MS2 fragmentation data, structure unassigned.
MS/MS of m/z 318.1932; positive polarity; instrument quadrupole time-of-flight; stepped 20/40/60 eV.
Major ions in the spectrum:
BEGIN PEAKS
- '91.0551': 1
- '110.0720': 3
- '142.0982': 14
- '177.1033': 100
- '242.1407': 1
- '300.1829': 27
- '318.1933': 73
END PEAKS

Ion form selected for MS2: [M+H]+. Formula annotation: C16H23N5O2. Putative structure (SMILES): COCCn1ccc(NC(=O)c2cc(C3CCCCC3)n[nH]2)n1.
